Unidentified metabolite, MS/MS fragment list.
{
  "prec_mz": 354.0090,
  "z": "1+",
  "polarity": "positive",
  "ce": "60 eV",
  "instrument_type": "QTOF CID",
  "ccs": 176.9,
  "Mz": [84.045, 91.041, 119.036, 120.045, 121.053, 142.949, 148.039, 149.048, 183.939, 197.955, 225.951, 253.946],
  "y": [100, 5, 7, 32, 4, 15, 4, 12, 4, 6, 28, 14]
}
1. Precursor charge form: [M+H]+
2. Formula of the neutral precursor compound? C13H12BrN3O4
3. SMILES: O=C1CC(NC(=O)c2cc3c(cc2Br)NC(=O)CO3)CN1
